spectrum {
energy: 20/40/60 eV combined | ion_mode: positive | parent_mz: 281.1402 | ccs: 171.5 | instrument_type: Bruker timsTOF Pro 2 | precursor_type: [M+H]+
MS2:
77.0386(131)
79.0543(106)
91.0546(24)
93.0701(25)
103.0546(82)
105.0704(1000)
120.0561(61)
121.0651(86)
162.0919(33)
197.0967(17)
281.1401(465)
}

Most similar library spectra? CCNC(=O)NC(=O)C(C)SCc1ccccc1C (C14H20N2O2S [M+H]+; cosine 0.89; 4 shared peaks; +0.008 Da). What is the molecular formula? C16H16N4O. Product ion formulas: 162.0919 C10H12NO+; 120.0561 C6H6N3+; 105.0704 C8H9+; 103.0546 C8H7+; 79.0543 C6H7+; 77.0386 C6H5+. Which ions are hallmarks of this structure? 91.0546 = benzyl/tropylium; 77.0386 = phenyl. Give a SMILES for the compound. c1ccc2c(c1)nnn2CC(=O)NCc1ccc(C)cc1.
